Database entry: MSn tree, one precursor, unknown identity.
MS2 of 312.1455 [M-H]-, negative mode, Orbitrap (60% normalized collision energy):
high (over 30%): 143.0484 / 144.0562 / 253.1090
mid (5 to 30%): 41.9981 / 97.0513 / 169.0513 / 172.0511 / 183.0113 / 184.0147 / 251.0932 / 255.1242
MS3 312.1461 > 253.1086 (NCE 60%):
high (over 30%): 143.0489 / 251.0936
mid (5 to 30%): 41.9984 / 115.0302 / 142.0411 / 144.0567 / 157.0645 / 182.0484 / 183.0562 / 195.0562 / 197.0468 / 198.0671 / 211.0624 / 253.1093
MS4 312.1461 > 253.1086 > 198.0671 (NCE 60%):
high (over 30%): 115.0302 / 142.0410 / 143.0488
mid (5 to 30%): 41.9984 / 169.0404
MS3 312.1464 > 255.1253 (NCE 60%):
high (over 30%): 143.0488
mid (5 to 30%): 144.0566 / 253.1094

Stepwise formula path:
C16H18N5O2- -(C2H5NO)-> C14H13N4O- -(C3H5N)-> C11H8N3O-
C16H18N5O2- -(C2H3NO)-> C14H15N4O-
What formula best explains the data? C16H19N5O2. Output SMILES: CNC(=O)C1CCCCN1C(=O)c1cccc(-c2ncn[nH]2)c1.
